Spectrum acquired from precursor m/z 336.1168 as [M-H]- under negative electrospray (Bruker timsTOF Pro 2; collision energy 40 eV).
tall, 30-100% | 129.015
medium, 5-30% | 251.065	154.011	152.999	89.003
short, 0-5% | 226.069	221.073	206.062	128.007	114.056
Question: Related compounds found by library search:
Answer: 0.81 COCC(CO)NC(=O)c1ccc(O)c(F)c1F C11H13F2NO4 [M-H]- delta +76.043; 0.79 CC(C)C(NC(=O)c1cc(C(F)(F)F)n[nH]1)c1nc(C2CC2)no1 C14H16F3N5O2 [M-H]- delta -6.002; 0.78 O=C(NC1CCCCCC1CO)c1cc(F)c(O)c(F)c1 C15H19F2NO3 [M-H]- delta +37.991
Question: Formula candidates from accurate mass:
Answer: C16H17F2N3O3 (+0.8 ppm), C19H19N3OS (-2.4 ppm), C13H24ClF4NS (-4.0 ppm), C12H24N3O4PS (+4.6 ppm), C12H23ClF3NO4 (-8.0 ppm); 61 CHNOPSFCl formulas within 10 ppm
Question: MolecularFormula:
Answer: C16H17F2N3O3
Question: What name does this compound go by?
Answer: N-[1-(3-cyclopropyl-1,2,4-oxadiazol-5-yl)-2-methylpropyl]-2,4-difluoro-6-hydroxybenzamide
Question: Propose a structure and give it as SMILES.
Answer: CC(C)C(NC(=O)c1c(O)cc(F)cc1F)c1nc(C2CC2)no1
